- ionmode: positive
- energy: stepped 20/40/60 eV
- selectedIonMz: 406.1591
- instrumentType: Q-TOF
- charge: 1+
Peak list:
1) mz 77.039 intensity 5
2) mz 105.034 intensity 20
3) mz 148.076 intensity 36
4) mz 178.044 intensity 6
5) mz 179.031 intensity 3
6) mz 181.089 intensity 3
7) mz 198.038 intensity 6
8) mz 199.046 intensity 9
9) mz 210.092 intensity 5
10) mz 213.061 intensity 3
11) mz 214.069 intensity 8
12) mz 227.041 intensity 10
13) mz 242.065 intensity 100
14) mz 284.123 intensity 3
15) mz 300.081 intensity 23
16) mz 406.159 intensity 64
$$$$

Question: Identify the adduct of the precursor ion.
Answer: [M+H]+
Question: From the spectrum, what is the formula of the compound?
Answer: C23H23N3O2S
Question: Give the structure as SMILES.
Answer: c1ccc(C(=O)NCCNC(=O)c2ccccc2)c(Sc2cc(C)ccc2C)n1
